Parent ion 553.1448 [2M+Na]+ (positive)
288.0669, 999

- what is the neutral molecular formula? C13H15NO3S
- Rings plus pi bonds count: 7
- Which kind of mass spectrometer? Bruker timsTOF Pro 2
- Energy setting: 20 eV
- Collision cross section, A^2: 228.6
